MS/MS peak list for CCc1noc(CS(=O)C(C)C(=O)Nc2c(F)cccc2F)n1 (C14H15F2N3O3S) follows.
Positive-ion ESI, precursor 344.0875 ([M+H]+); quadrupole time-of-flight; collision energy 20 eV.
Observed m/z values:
mz|height|annotation
159.0229|100|
186.0729|53|C9H10F2NO+
184.0571|13|C9H8F2NO+
113.0717|12|C5H9N2O+
130.0469|9|C6H6F2N+
161.0379|9|C5H9N2O2S+
232.0240|9|C9H8F2NO2S+
185.0647|8|
202.0674|7|
129.0666|7|
143.0277|6|C5H7N2OS+
161.0187|6|
228.0290|6|C10H8F2NOS+
216.0289|6|C9H8F2NOS+
71.0605|4|C3H7N2+
215.0490|3|C8H11N2O3S+
197.0385|3|C8H9N2O2S+
CCS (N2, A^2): 167.5
